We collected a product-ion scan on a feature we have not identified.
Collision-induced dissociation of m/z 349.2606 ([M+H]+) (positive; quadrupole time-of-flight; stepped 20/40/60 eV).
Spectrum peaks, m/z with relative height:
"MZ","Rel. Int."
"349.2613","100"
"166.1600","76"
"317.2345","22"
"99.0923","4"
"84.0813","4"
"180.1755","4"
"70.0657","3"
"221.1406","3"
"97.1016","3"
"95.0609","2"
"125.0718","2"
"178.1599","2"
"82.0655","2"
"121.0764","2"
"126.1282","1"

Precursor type [M+H]+; M(neutral) = 349.2606 - 1.0073 = 348.2533 Da.
There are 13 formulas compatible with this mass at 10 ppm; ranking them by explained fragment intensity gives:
C19H32N4O2 +2.3 ppm, 100%
C12H29FN10O +6.7 ppm, 97%
C16H33FN4O3 -1.0 ppm, 91%
C17H31F3N4 +9.3 ppm, 80%
C24H32N2 -9.3 ppm, 79%
best_formula=C19H32N4O2 ppm_error=+2.3 rdbe=6
Interpretation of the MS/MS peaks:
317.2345 C18H29N4O+, loss of methanol (CH4O)
180.1755 C12H22N+, loss of C7H11N3O2
166.1600 C11H20N+, loss of C8H13N3O2
99.0923 C5H11N2+, loss of C14H22N2O2
84.0813 C5H10N+, loss of C14H23N3O2
70.0657 C4H8N+, loss of C15H25N3O2; pyrrolinium (proline/pyrrolidine immonium)
Portions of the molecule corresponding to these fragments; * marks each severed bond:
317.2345 *C(C(=O)NCC1CCCN1CC1CCCCC1)c1cnn(C)c1
180.1755 *CC1CCCN1CC1CCCCC1
166.1600 *C1CCCN1CC1CCCCC1
99.0923 *NCC1CCCN1*
Answer: N-{[1-(cyclohexylmethyl)pyrrolidin-2-yl]methyl}-2-methoxy-2-(1-methyl-1H-pyrazol-4-yl)acetamide; C19H32N4O2; COC(C(=O)NCC1CCCN1CC1CCCCC1)c1cnn(C)c1
